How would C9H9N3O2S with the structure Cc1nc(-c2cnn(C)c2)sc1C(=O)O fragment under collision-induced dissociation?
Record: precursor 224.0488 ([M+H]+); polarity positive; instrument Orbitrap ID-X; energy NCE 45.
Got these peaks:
42.034,"0.290" 73.011,"0.211" 108.056,"0.189" 112.021,"0.518" 139.032,"0.448" 156.011,"1.000" 168.011,"0.443" 180.059,"0.273"(C8H10N3S+) 183.022,"0.937" 197.038,"0.258" 209.026,"0.208"(C8H7N3O2S+) 224.049,"0.556"(C9H10N3O2S+)
